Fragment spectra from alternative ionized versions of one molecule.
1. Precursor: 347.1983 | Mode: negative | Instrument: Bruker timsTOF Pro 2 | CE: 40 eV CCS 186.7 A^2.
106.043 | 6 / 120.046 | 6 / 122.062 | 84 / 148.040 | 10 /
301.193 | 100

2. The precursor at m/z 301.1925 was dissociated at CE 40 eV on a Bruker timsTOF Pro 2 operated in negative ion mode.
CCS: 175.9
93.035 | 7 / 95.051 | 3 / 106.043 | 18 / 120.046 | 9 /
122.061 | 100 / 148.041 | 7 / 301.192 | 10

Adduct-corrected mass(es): 302.2001 from 347.1983 as [M+HCOO]-; 302.1998 from 301.1925 as [M-H]-.
- What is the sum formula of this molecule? C18H26N2O2
- Note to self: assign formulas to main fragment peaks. from the [M-H]- precursor, 148.041 C8H6NO2-, 122.061 C7H8NO-, 120.046 C7H6NO-, 106.043 C7H6O-, 93.035 C6H5O-
- Structure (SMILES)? CC1(C)C2CCC1(C)C(NC(=O)NCc1cccc(O)c1)C2
